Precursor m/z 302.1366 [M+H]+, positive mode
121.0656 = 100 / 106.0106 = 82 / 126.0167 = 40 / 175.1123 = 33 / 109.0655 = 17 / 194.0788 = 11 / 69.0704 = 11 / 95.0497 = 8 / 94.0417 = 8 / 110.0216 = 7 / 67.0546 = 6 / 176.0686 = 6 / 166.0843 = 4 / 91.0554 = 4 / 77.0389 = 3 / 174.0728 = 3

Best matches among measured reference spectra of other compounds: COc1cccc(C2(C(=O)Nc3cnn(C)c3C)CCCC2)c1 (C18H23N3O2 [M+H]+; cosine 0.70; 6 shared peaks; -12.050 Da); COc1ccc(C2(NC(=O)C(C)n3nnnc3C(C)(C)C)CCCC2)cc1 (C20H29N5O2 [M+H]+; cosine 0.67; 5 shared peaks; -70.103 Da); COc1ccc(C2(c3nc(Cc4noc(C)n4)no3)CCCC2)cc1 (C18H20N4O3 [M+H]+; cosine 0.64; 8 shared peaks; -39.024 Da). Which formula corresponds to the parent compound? C15H18F3NO2. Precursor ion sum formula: C15H19F3NO2+. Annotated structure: COc1ccc(C2(C(=O)NCC(F)(F)F)CCCC2)cc1. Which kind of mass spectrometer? Bruker timsTOF Pro 2. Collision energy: 40 eV. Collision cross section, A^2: 163.6.
